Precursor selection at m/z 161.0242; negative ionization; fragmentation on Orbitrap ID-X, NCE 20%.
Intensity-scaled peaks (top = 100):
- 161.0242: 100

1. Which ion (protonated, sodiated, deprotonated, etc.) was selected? [M-H]-
2. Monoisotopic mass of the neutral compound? 162.0317
3. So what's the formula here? C9H6O3
4. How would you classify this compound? Benzopyrans / 1-benzopyrans
5. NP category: Polyketides / Chromanes / Chromones
6. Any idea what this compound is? 7-Hydroxy-4-benzopyrone
7. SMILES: O=c1ccoc2cc(O)ccc12
